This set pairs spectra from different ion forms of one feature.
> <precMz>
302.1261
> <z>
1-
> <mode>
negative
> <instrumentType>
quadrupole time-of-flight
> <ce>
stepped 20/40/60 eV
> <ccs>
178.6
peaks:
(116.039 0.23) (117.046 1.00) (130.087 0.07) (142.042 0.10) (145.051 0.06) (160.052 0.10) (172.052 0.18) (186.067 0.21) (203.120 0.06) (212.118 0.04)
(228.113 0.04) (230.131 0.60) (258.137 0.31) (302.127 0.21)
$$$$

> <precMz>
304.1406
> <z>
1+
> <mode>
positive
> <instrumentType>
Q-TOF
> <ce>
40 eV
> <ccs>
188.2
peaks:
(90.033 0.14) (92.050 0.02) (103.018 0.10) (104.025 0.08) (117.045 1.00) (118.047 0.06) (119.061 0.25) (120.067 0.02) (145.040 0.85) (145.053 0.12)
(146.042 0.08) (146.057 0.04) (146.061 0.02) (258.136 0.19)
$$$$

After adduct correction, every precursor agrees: 303.1334 from 302.1261 as [M-H]-; 303.1333 from 304.1406 as [M+H]+.
1. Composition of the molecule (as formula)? C14H17N5O3
2. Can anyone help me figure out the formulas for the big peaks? from the [M+H]+ precursor, 258.136 C13H16N5O+, 103.018 C7H3O+, 90.033 C6H4N+
3. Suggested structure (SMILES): CC(C)CC(NC(=O)c1ccc(-n2cnnn2)cc1)C(=O)O
